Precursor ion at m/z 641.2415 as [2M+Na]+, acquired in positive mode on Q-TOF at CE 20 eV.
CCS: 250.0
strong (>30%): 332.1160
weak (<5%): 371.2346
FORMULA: C18H16FN3O
